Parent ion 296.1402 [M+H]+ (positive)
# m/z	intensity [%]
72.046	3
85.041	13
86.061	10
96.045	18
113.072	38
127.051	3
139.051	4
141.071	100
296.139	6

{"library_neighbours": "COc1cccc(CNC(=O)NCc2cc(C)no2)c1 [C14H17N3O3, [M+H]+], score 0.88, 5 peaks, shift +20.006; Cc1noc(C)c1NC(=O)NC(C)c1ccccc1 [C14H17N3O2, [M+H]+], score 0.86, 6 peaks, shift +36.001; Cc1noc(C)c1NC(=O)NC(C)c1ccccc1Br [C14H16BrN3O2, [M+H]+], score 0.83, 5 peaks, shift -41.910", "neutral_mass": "295.1321", "formula": "C17H17N3O2", "precursor_ion": "C17H18N3O2+", "fragments": "141.071 C11H9+, 139.051 C6H7N2O2+, 127.051 C5H7N2O2+, 113.072 C5H9N2O+, 96.045 C5H6NO+", "smiles": "Cc1noc(C)c1NC(=O)NCc1ccc2ccccc2c1", "name": "3-(3,5-dimethyl-1,2-oxazol-4-yl)-1-[(naphthalen-2-yl)methyl]urea", "instrument": "Bruker timsTOF Pro 2", "collision_energy": "20 eV", "ccs": "170.3"}
